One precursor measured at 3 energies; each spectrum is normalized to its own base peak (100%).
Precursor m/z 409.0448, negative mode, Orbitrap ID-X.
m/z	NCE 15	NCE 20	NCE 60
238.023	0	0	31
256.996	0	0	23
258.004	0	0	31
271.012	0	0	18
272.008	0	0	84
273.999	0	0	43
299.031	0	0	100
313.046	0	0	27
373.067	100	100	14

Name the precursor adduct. [M+Cl]-. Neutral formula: C15H14ClF3N4O2. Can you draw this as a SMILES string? Cc1[nH]c2c(N3CCOC(CO)C3)c(C#N)c(C(F)(F)F)nc2c1Cl.
